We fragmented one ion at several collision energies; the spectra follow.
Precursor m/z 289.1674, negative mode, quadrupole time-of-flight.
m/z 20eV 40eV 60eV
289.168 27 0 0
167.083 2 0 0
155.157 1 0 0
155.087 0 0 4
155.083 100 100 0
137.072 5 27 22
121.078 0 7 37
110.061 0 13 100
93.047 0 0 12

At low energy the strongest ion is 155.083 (C7H11N2O2-), but at high energy 110.061 (C6H8NO-) outgrows it.
Q: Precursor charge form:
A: [M-H]-
Q: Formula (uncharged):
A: C15H22N4O2
Q: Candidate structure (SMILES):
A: C1CCCc2n[nH]c(CNC(=O)C3CC(C)CC(=O)N3)c21
